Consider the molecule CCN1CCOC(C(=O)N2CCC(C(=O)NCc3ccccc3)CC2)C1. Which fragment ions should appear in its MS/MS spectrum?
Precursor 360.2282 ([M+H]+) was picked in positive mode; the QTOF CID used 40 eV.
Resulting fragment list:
360.2289 9 C20H30N3O3+
219.1495 4 C13H19N2O+
114.0919 100 C6H12NO+
112.0764 12 C6H10NO+
91.0553 2 C7H7+
86.0973 6 C5H12N+
84.0815 20 C5H10N+
Ion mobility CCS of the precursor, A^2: 190.5
